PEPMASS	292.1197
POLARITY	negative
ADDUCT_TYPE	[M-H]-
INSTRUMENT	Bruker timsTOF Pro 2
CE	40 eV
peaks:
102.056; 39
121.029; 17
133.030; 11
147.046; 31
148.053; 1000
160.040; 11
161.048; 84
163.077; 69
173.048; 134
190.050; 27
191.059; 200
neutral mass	293.1263
precursor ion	C15H18NO5-
fragments	191.059 C10H9NO3-, 173.048 C10H7NO2-, 163.077 C10H11O2-, 161.048 C9H7NO2-, 148.053 C9H8O2-
formula	C15H19NO5
rdbe	7
groups	carboxylic acid; amide; methoxy; benzene ring
smiles	C(=O)(O)C(C)CNC(=O)C1COc2ccc(OC)cc2C1
